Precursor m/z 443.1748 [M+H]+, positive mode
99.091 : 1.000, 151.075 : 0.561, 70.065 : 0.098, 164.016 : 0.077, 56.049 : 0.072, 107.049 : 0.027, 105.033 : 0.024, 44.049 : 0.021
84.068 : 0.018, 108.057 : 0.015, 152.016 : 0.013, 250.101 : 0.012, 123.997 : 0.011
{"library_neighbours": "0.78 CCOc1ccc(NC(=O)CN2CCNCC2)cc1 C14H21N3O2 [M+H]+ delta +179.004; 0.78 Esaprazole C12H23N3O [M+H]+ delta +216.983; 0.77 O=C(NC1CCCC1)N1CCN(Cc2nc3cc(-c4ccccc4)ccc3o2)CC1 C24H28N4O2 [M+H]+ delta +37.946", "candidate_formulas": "C22H26N4O4S (+0.1 ppm), C10H26F4N10OS2 (+1.5 ppm), C23H27F4O2P (-2.2 ppm), C21H29F2N2O2PS (+4.5 ppm); 108 CHNOPSFCl formulas within 5 ppm", "formula": "C22H26N4O4S", "fragments": "151.075 C9H11O2+; 99.091 C5H11N2+; 70.065 C4H8N+", "diagnostic_ions": "107.049 = hydroxybenzyl", "smiles": "COc1ccc(CNC(=O)N2CCN(Cc3nc(-c4ccco4)cs3)CC2)cc1OC", "instrument": "Orbitrap ID-X", "collision_energy": "60% (normalized)"}
